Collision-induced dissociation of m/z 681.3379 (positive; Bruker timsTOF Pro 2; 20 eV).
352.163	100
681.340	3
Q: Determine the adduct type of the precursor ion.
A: [2M+Na]+
Q: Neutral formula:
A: C18H23N3O3
Q: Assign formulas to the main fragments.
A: 352.163 C18H23N3NaO3+
